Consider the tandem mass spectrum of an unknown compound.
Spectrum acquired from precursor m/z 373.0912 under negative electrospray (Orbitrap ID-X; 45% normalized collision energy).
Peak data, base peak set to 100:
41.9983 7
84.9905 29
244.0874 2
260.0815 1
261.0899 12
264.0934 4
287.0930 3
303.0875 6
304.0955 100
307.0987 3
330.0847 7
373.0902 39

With [M-H]- as the ion type, we get M = 373.0912 + 1.0073 = 374.0985.
Of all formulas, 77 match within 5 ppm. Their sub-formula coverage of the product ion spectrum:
C10H17F3N6O4S +0.2 ppm, 100%
C8H19F5N6OS2 +0.8 ppm, 100%
C18H13F3N4O2 -1.6 ppm, 100%
C8H19F4N4O6P +1.7 ppm, 100%
Rather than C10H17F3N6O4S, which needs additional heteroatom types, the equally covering C18H13F3N4O2 is selected (-1.6 ppm, RDBE 13).
Explained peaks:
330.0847 C17H11F3N3O-, loss of isocyanic acid (CHNO)
307.0987 C17H12FN4O-, loss of CF2O
304.0955 C17H12N4O2-, loss of CF3
287.0930 C17H11N4O-, loss of CHF3O
84.9905 CF3O-, loss of C17H12N4O
41.9983 CNO-, loss of C17H12F3N3O; cyanate
Record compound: GNF-2 [C18H13F3N4O2] NC(=O)c1cccc(-c2cc(Nc3ccc(OC(F)(F)F)cc3)ncn2)c1
How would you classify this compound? Pyrimidines and pyrimidine derivatives
